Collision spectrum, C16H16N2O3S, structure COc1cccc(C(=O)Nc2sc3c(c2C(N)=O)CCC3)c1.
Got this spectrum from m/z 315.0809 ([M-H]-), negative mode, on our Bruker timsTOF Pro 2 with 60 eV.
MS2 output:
90.0341 5
92.0258 3
111.0272 22
118.0300 6
135.0168 2
136.0225 100
137.0307 80
164.0163 5
CCS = 176.2
